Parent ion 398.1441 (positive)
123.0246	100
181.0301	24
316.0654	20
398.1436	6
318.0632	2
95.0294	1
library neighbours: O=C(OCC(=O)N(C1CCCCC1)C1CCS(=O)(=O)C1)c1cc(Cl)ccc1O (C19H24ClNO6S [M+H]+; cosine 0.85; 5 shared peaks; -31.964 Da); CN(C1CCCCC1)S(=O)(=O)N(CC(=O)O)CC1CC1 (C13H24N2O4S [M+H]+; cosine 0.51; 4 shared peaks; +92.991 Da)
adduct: [M+H]+
neutral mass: 397.1359
candidate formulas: C19H24FNO5S (+2.3 ppm), C15H28Cl2F3NO3 (-7.6 ppm), C17H30ClFNO2PS (-9.9 ppm); 126 CHNOPSFCl formulas within 10 ppm
formula: C19H24FNO5S
smiles: O=C(OCC(=O)N(C1CCCCC1)C1CCS(=O)(=O)C1)c1ccc(F)cc1
instrument: Bruker timsTOF Pro 2
collision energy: 20 eV
ccs: 190.3
